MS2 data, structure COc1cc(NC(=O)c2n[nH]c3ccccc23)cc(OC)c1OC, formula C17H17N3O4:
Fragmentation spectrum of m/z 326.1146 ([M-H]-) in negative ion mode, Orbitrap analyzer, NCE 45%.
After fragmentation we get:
#m/z	I
117.045	27
152.034	50
252.077	13
253.061	8
264.040	13
265.048	4
266.055	4
281.043	5
296.066	100
311.090	9
